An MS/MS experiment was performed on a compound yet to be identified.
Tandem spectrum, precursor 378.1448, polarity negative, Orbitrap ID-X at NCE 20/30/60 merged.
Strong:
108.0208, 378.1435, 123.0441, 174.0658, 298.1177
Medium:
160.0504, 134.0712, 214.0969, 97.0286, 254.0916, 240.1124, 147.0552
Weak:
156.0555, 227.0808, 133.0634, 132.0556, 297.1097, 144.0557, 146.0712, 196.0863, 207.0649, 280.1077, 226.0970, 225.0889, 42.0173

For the [M-H]- case the neutral comes to 378.1448 + 1.0073 = 379.1521 Da.
A 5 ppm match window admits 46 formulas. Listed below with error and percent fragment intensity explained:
C15H22N7O3P -0.3 ppm, 99%
C16H22ClN7O2 -0.7 ppm, 99%
C14H18FN9O3 +1.1 ppm, 99%
C21H21N3O4 -3.0 ppm, 100%
C21H21N3O4 was retained as the molecular formula: -3.0 ppm, RDBE 13, best fragment agreement.
Major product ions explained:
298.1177 C16H16N3O3-, loss of C5H4O
254.0916 C14H12N3O2-, loss of C7H8O2
240.1124 C14H14N3O-, loss of C7H6O3
214.0969 C12H12N3O-, loss of C9H8O3
174.0658 C9H8N3O-, loss of C12H12O3
160.0504 C8H6N3O-, loss of C13H14O3
147.0552 C8H7N2O-, loss of C13H13NO3
134.0712 C7H8N3-, loss of C14H12O4
123.0441 C7H7O2-, loss of C14H13N3O2
Rough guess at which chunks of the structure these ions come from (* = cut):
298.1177 *n1c(C)c(C)c(C#N)c1NC(=O)COc1ccccc1OC
254.0916 *CC(=O)Nc1c(C#N)c(C)c(C)n1Cc1ccco1
214.0969 *Nc1c(C#N)c(C)c(C)n1Cc1ccco1
160.0504 *C(=O)Nc1c(C#N)c(C)c(C)n1*
Correct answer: COc1ccccc1OCC(=O)Nc1c(C#N)c(C)c(C)n1Cc1ccco1 with formula C21H21N3O4
